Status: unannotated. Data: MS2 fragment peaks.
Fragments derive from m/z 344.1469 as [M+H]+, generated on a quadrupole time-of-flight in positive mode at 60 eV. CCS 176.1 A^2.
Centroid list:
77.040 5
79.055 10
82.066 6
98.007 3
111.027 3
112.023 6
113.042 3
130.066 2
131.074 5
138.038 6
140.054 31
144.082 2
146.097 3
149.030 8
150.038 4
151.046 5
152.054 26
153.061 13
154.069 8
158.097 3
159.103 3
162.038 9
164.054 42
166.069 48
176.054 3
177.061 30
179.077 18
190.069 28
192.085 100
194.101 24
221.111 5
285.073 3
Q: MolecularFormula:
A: C15H25N3O2S2
Q: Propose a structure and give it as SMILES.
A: CC(C)NS(=O)(=O)N1CCCC(c2nc3c(s2)CCCC3)C1
